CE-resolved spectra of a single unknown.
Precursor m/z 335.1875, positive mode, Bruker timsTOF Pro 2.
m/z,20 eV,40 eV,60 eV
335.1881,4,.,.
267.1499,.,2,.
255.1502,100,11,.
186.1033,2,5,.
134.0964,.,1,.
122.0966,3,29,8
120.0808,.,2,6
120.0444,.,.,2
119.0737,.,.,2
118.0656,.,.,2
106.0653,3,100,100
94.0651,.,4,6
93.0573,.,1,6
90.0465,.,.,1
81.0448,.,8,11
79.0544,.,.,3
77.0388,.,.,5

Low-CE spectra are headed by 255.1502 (C16H19N2O+); high-CE spectra are headed by 106.0653 (C7H8N+).
Adduct	[M+H]+
Fragments	255.1502 C16H19N2O+; 122.0966 C8H12N+; 106.0653 C7H8N+; 81.0448 C4H5N2+
Formula	C20H22N4O
Smiles	CCN(C(=O)Cc1ccc(NCc2ncc[nH]2)cc1)c1ccccc1
